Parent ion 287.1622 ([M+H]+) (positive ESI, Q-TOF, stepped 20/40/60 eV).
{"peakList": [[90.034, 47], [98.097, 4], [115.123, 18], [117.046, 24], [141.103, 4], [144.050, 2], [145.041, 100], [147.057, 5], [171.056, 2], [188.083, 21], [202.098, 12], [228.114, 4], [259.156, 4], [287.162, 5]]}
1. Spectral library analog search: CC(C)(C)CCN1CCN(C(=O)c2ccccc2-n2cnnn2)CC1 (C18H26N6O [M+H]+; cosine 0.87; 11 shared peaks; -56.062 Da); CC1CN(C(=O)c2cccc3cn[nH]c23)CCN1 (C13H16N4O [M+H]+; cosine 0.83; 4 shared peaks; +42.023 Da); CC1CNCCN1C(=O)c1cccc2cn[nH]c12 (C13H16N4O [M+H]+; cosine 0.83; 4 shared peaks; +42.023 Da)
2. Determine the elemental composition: C14H18N6O
3. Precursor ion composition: C14H19N6O+
4. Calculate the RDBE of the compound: 9
5. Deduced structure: c1cccc(C(=O)N2CCN(C)CC2C)c1-n1cnnn1
